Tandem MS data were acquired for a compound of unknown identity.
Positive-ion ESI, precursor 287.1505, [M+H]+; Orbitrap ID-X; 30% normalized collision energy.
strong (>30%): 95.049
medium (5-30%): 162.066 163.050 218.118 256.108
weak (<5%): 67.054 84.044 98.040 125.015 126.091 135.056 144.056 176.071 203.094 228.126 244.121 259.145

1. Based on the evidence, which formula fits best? C15H18N4O2
2. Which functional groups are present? amide; pyridine
3. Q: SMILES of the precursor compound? CNC(=O)C1CCCC1NC(=O)c1ccc2[nH]ccc2n1
